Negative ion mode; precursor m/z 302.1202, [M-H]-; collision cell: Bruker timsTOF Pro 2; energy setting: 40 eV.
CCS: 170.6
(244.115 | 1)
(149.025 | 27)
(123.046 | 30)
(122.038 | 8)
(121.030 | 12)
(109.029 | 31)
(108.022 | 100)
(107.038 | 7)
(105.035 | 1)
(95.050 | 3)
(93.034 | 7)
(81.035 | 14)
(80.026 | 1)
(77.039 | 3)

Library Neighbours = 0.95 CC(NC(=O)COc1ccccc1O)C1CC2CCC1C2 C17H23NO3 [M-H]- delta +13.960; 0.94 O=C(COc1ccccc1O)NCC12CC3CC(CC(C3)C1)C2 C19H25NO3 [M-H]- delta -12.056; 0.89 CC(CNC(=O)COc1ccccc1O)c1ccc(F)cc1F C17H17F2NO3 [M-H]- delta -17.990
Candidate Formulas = C8H20F2N5O3P (+1.0 ppm), C17H18FNO3 (+1.3 ppm), C7H19F2N7O2S (-4.7 ppm); 35 CHNOPSFCl formulas within 10 ppm
Formula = C17H18FNO3
Fragments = 123.046 C7H7O2-; 109.029 C6H5O2-; 108.022 C6H4O2-
Groups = amide, phenol, benzene ring, aryl fluoride
Smiles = c1c(F)cccc1CCCNC(=O)COc1ccccc1O
Name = N-[3-(3-fluorophenyl)propyl]-2-(2-hydroxyphenoxy)acetamide
